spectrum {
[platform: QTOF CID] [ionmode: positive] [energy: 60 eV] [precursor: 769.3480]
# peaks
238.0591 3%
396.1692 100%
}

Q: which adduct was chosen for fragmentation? [2M+Na]+. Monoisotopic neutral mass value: 373.1790. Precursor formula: C46H46N6NaO4+. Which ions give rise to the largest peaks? 396.1692 C23H23N3NaO2+; 238.0591 C11H9N3NaO2+. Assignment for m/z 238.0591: C11H9N3NaO2+. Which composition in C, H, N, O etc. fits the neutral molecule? C23H23N3O2. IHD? 14. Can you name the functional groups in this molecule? amide; benzene ring. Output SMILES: CC(C)c1ccc2c(c1)C(NC(=O)c1ccc(=O)n(-c3ccccc3)n1)CC2. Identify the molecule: 6-oxo-1-phenyl-N-[6-(propan-2-yl)-2,3-dihydro-1H-inden-1-yl]-1,6-dihydropyridazine-3-carboxamide.
